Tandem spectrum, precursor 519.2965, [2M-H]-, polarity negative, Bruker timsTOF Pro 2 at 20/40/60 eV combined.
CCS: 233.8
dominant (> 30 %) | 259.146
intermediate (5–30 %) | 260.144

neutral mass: 260.1525
formula: C15H20N2O2
